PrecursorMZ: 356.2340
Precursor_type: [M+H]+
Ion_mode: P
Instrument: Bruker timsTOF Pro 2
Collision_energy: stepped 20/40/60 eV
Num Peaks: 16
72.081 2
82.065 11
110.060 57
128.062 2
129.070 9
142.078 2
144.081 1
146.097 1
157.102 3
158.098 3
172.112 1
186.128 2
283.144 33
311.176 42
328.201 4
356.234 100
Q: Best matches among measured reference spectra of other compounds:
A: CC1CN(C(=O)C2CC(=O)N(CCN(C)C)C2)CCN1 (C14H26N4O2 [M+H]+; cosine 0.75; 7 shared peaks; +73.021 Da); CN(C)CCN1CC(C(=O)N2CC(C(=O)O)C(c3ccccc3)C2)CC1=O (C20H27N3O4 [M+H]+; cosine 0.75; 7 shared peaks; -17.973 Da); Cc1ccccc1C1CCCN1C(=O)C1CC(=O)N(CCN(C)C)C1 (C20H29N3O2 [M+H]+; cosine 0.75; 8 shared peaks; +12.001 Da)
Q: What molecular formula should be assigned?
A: C21H29N3O2
Q: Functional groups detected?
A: amide, lactam, tertiary amine, benzene ring
Q: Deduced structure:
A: CN(C)CCN1CC(C(=O)N2Cc3ccccc3C3(CCC3)C2)CC1=O
